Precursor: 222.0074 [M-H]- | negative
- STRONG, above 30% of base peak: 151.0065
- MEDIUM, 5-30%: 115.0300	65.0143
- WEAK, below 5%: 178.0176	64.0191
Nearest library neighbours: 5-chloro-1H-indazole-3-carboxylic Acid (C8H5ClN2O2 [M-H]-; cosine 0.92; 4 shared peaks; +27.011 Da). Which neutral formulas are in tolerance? C8H6N3O3P (0.0 ppm), C9H6ClN3O2 (-0.8 ppm), C7H10FNO2S2 (+4.4 ppm); 6 CHNOPSFCl formulas within 5 ppm. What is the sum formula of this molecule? C9H6ClN3O2. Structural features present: carboxylic acid; benzene ring; aryl chloride. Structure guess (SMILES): O=C(O)c1cc(Cl)ccc1-n1cncn1. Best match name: 5-CHLORO-2-(1H-1,2,4-TRIAZOL-1-YL)BENZOIC ACID. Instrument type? Orbitrap ID-X, MSn scans merged into one pseudo-MS2. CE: NCE 15/20/40/60 merged.
